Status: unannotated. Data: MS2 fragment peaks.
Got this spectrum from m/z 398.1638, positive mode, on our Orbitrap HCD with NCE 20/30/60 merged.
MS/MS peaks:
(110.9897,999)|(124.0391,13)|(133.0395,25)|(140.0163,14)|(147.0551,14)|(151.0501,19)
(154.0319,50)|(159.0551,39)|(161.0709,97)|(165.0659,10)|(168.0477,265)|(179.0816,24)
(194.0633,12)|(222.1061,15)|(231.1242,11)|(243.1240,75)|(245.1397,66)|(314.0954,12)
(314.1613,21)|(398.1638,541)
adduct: [M+H]+
neutral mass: 397.1572
fragments: 245.1397 C13H17N4O+; 243.1240 C13H15N4O+; 168.0477 C8H10NOS+; 154.0319 C7H8NOS+; 110.9897 C5H3OS+
formula: C20H23N5O2S
rdbe: 12
smiles: CCCc1noc(-c2cccnc2N2CCCN(C(=O)c3cccs3)CC2)n1
name: 1-[3-(3-PROPYL-1,2,4-OXADIAZOL-5-YL)PYRIDIN-2-YL]-4-(THIOPHENE-2-CARBONYL)-1,4-DIAZEPANE
